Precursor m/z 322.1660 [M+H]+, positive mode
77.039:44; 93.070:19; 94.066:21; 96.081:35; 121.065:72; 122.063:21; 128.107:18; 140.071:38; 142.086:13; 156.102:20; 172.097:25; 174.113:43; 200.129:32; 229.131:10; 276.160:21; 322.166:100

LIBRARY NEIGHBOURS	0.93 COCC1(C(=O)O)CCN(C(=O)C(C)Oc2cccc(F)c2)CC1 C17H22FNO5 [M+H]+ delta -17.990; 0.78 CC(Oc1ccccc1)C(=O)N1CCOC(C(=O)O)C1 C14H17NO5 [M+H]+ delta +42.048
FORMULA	C17H23NO5
DIAGNOSTIC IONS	77.039 = phenyl
GROUPS	carboxylic acid; amide; methoxy; benzene ring; piperidine
SMILES	COCC1(C(=O)O)CCN(C(=O)C(C)Oc2ccccc2)CC1
INSTRUMENT	Bruker timsTOF Pro 2
COLLISION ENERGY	stepped 20/40/60 eV
CCS	175.8
